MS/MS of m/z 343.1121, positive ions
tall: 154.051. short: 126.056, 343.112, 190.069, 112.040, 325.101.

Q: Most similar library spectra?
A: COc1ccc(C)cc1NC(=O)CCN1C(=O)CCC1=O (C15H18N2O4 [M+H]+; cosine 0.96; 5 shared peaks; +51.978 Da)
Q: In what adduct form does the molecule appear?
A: [M+H]+
Q: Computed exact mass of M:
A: 342.1038
Q: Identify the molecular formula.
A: C18H18N2O3S
Q: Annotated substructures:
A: amide; imide; benzene ring; thiophene
Q: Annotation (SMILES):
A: Cc1ccsc1-c1cccc(NC(=O)CCN2C(=O)CCC2=O)c1
Q: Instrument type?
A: Bruker timsTOF Pro 2
Q: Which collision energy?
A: 20 eV
Q: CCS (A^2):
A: 187.5
